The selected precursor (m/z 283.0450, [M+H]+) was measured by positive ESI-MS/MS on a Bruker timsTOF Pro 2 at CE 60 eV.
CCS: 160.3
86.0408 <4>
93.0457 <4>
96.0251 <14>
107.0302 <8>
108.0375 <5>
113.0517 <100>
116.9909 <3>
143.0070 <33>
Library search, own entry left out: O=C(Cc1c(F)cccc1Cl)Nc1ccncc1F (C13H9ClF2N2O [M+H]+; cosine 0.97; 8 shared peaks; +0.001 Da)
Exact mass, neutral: 282.0371
Which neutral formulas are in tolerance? C10H10ClF3N2O2 (-2.0 ppm), C13H9ClF2N2O (+2.0 ppm), C11H13F3OS2 (+6.1 ppm), C9H16ClN2O2PS (+6.6 ppm), C9H15Cl2F3O2 (-8.5 ppm); 50 CHNOPSFCl formulas within 10 ppm
Which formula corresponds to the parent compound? C13H9ClF2N2O
Annotated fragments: 108.0375 C7H5F+
From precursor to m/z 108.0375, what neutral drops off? C6H5ClFN2O
Inferred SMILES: c1c(F)ccc(CC(=O)Nc2ccncc2F)c1Cl
What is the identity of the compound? 2-(2-chloro-4-fluorophenyl)-N-(3-fluoropyridin-4-yl)acetamide
